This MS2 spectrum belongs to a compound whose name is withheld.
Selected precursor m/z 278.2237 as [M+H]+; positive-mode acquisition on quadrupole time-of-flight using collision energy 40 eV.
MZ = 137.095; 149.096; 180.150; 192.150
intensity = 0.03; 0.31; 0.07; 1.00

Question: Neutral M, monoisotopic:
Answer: 277.2154
Question: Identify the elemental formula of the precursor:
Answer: C16H28N3O+
Question: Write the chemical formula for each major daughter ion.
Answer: 192.150 C11H18N3+; 180.150 C10H18N3+
Question: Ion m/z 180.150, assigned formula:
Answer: C10H18N3+
Question: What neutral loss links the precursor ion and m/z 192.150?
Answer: C5H10O
Question: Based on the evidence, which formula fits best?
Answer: C16H27N3O
Question: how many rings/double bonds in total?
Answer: 5
Question: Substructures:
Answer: alcohol, aniline nitrogen, pyrimidine
Question: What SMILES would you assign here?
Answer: Cc1nc(NCCC2(O)CCC2)nc(C)c1CC(C)C
